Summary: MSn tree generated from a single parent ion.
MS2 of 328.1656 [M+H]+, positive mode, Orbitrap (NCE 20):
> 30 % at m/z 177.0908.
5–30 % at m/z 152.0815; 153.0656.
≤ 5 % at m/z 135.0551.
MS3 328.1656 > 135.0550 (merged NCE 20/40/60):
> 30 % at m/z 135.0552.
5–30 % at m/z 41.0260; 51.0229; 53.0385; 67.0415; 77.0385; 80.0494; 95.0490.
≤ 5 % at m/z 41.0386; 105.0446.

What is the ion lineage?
C18H22N3O3+ -(C11H15NO2)-> C7H7N2O+
FORMULA: C18H21N3O3
SMILES: COc1cc2c(cc1OC)C(NC(=O)c1n[nH]c3c1CCC3)CC2
